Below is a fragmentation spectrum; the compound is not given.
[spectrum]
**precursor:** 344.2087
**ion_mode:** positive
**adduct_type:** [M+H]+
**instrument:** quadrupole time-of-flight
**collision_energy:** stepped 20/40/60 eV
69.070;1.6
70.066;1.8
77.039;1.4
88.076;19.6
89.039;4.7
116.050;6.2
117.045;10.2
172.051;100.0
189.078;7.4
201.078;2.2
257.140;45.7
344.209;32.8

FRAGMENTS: 257.140 C14H17N4O+, 189.078 C9H9N4O+, 172.051 C9H6N3O+, 88.076 C4H10NO+
NEUTRAL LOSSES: C4H9NO (morpholine) to 257.140
FORMULA: C18H25N5O2
GROUPS: amide; tertiary amine; benzene ring; morpholine
SMILES: CC(CC)(CNC(=O)c1cnn(-c2ccccc2)n1)N1CCOCC1
